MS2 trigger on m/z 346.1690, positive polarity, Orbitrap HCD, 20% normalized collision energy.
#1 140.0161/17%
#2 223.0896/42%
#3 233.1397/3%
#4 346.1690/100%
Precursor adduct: [M+H]+. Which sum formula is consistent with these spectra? C17H23N5OS. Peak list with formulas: 233.1397 C12H17N4O+, 223.0896 C11H15N2OS+, 140.0161 C6H6NOS+. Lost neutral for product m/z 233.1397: C5H7NS. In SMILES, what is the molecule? Cc1cnc(N(C)C2CCCN(C(=O)c3sc(C)nc3C)C2)nc1.
